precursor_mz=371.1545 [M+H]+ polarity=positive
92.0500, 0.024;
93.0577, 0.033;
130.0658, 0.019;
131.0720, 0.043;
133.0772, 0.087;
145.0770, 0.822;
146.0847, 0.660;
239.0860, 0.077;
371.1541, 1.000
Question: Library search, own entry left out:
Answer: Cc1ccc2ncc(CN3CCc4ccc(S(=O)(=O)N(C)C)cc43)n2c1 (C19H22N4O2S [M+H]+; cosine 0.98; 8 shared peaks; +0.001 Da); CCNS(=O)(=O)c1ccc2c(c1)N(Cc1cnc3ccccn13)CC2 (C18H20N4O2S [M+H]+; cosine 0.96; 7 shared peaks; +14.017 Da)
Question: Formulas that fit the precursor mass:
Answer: C19H19F5N2 (+1.0 ppm), C19H22N4O2S (+2.4 ppm), C21H20F2N2O2 (-5.6 ppm); 90 CHNOPSFCl formulas within 10 ppm
Question: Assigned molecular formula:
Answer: C19H22N4O2S
Question: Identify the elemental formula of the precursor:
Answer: C19H23N4O2S+
Question: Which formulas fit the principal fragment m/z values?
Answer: 146.0847 C9H10N2+; 145.0770 C9H9N2+; 133.0772 C8H9N2+; 131.0720 C9H9N+
Question: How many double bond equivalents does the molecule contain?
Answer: 11
Question: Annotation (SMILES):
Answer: CCNS(=O)(=O)c1ccc2c(c1)N(Cc1cnc3cc(C)ccn13)CC2
Question: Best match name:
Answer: N-ethyl-1-({7-methylimidazo[1,2-a]pyridin-3-yl}methyl)-2,3-dihydro-1H-indole-6-sulfonamide
Question: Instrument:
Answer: Bruker timsTOF Pro 2
Question: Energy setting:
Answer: stepped 20/40/60 eV
Question: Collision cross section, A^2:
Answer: 185.4
